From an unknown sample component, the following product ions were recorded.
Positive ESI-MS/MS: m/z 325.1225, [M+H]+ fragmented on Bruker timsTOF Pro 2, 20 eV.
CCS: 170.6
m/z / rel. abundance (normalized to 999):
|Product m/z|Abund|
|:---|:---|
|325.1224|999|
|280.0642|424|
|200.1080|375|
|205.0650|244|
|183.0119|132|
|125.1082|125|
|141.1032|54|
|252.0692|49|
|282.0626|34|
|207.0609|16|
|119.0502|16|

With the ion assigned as [M+H]+, the free molecule has mass 325.1225 - 1.0073 = 324.1152.
Formula: C15H20N2O4S, +2.6 ppm, RDBE 7 (one of 60 candidates at 10 ppm).
Annotated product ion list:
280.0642 C13H14NO4S+, loss of dimethylamine or ethylamine (C2H7N)
252.0692 C12H14NO3S+, loss of C3H7NO
183.0119 C8H7O3S+, loss of C7H14N2O
141.1032 C7H13N2O+, loss of C8H8O3S
125.1082 C7H13N2+, loss of C8H8O4S
Cleavage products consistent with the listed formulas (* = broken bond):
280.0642 *C(=O)C1CCN(S(=O)(=O)c2cccc3c2OCC3)C1
252.0692 *C1CCN(S(=O)(=O)c2cccc3c2OCC3)C1
183.0119 *S(=O)(=O)c1cccc2c1OCC2
141.1032 *N1CCC(C(=O)N(C)C)C1
Annotated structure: 1-(2,3-dihydro-1-benzofuran-7-sulfonyl)-N,N-dimethylpyrrolidine-3-carboxamide (C15H20N2O4S), CN(C)C(=O)C1CCN(S(=O)(=O)c2cccc3c2OCC3)C1
